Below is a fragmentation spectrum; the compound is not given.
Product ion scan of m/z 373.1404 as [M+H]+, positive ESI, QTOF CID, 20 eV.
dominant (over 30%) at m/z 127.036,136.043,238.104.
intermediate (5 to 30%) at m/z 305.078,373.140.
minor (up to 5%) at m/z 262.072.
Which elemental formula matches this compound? C17H22F2N2O3S. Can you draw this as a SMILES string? c1ccc(F)c(CN(C(=O)N2CCS(=O)(=O)CC2)C2CCCC2)c1F.
